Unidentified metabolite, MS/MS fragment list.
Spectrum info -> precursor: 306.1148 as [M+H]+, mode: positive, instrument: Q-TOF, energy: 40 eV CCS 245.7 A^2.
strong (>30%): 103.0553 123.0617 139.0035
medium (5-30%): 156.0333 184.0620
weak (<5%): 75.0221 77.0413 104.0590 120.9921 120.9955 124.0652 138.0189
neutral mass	305.1063
precursor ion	C16H17FNO4+
formula	C16H16FNO4
rdbe	9
groups	carboxylic acid, amide, benzene ring, furan, aryl fluoride
smiles	CCN(C(=O)c1cc(C(=O)O)co1)C(C)c1ccc(F)cc1
